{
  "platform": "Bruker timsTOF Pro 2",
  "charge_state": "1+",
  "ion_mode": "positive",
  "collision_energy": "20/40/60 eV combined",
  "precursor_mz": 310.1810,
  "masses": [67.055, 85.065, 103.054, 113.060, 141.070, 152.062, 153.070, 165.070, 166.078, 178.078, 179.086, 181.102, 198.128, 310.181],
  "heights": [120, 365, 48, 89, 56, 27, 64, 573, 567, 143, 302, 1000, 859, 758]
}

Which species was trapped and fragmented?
[M+H]+
Formulas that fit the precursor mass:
C20H23NO2 (+2.7 ppm), C10H24FN7OS (-3.2 ppm), C12H27N3O4S (+4.8 ppm); 20 CHNOPSFCl formulas within 10 ppm
State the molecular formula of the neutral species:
C20H23NO2
What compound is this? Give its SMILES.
O=C(NCCc1cccc(-c2ccccc2)c1)C1CCOCC1
Compound:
N-(2-{[1,1'-biphenyl]-3-yl}ethyl)oxane-4-carboxamide
